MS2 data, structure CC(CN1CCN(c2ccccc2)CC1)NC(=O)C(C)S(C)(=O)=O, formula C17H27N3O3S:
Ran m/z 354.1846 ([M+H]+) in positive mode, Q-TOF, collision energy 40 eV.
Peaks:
MAJOR, >30%: 113.0839, 175.1233, 192.0694 | MODERATE, 5-30%: 112.0760, 120.0811, 128.0711, 132.0811, 134.0279, 163.1234 | MINOR, <5%: 98.0965, 160.0997, 203.1539, 354.1842
Collision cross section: 182.8
